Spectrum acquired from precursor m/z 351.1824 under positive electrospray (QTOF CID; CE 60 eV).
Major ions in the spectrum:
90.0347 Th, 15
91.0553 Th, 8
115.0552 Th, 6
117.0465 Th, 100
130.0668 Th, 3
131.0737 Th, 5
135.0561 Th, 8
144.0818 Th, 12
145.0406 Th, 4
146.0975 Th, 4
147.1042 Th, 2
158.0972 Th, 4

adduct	[M+H]+
neutral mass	350.1743
fragments	146.0975 C10H12N+, 144.0818 C10H10N+, 135.0561 C7H7N2O+, 131.0737 C9H9N+, 117.0465 C7H5N2+, 115.0552 C9H7+, 91.0553 C7H7+, 90.0347 C6H4N+
diagnostic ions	91.0553 = benzyl/tropylium
formula	C20H22N4O2
rdbe	12
groups	amide; tertiary amine; nitrile; benzene ring; pyridine; morpholine
smiles	c1(C)nc(C(=O)NCC2OCCN(C)C2c2ccccc2)ccc1C#N
